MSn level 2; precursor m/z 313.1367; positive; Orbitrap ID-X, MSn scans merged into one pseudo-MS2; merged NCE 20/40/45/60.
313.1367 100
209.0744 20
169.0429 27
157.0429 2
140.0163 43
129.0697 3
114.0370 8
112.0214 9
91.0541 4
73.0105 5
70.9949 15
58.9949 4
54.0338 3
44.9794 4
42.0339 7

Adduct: [M+H]+
Formula: C18H20N2OS
Groups: amide; benzene ring; thiazole
Smiles: Cc1nc(C)c(C(=O)N2CC3(CC(c4ccccc4)C3)C2)s1
